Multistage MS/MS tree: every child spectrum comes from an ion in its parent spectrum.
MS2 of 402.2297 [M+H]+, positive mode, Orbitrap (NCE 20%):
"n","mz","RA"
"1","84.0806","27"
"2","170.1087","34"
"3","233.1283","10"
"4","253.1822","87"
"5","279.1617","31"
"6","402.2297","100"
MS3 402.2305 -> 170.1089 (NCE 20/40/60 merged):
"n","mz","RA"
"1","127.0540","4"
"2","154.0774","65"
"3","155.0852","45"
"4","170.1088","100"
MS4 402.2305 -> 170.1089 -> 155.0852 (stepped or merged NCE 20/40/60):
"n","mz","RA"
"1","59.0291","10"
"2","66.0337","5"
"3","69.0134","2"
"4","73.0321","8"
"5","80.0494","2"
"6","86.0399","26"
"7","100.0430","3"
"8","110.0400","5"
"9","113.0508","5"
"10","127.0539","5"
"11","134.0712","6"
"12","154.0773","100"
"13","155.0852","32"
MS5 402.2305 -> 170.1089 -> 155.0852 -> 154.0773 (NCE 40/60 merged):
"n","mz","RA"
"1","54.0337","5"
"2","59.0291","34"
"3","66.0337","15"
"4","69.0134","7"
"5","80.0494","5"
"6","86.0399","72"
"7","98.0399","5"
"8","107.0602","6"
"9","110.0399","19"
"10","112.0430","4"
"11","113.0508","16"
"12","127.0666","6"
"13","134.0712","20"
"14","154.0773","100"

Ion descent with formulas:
C21H29FN5O2+ -(C13H16N2O2)-> C8H13FN3+ -(CH3)-> C7H10FN3+ -(H)-> C7H9FN3+
1. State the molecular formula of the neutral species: C21H28FN5O2
2. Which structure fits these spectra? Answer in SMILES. COc1cccc(NC(=O)N2CCCC(N(C)c3ncnc(C(C)C)c3F)C2)c1
